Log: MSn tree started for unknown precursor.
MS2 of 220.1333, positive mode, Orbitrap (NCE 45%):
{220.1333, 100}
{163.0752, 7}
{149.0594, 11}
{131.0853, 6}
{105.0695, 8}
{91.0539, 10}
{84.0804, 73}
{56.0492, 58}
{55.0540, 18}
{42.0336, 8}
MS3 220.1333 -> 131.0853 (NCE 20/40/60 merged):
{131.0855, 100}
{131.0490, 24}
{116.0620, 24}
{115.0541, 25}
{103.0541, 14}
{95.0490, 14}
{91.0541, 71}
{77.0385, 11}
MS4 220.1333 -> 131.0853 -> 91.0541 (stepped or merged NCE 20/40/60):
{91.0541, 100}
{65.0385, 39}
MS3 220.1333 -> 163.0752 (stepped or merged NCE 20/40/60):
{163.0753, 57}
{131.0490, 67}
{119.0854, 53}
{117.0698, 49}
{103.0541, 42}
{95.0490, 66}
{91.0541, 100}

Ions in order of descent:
C13H18NO2+ -(C3H7NO2)-> C10H11+ -(C3H4)-> C7H7+
C13H18NO2+ -(C3H7N)-> C10H11O2+
Q: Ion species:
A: [M+H]+
Q: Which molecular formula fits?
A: C13H17NO2
Q: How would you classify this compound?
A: Piperidines
Q: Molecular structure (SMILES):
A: COC(=O)c1ccc(C2CCNCC2)cc1
